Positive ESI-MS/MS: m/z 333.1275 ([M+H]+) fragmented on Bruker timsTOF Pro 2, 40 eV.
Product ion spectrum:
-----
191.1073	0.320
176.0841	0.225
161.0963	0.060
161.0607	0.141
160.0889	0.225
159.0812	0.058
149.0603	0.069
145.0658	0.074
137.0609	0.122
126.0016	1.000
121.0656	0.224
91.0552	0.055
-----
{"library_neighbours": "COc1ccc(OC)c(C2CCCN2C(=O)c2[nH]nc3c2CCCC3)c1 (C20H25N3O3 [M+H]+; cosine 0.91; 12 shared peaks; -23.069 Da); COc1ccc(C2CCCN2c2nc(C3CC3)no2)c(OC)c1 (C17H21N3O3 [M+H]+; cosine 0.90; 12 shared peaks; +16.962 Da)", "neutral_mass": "332.1195", "candidate_formulas": "C12H23F3N2OS2 (-0.5 ppm), C17H20N2O3S (+2.3 ppm), C13H19F2N4O2P (-3.4 ppm), C15H17FN6S (-5.2 ppm); 74 CHNOPSFCl formulas within 10 ppm", "formula": "C17H20N2O3S", "diagnostic_ions": "91.0552 = benzyl/tropylium", "rdbe": "9", "groups": "amide; methoxy; benzene ring; pyrrolidine; thiazole", "smiles": "C1CCN(C(=O)c2csc(C)n2)C1c1cc(OC)ccc1OC"}
